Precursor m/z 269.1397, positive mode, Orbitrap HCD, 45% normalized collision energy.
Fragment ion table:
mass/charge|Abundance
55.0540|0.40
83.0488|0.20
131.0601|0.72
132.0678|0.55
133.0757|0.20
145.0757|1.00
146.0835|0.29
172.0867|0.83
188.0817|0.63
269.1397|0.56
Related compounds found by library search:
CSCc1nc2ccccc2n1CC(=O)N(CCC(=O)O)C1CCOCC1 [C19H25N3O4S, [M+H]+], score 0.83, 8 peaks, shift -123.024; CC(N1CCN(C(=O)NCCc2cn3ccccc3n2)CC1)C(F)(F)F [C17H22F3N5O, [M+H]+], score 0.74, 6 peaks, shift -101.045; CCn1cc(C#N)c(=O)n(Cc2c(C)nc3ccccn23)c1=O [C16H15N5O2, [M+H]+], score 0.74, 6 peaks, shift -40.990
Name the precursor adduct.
[M+H]+
Which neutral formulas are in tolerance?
C15H16N4O (0.0 ppm), C15H24S2 (+1.8 ppm), C7H20N6O3S (+2.5 ppm), C12H17FN4O2 (-4.2 ppm); 8 CHNOPSFCl formulas within 5 ppm
Elemental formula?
C15H16N4O
Structure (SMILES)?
Cc1nc2ccccc2n1Cc1noc(C2(C)CC2)n1
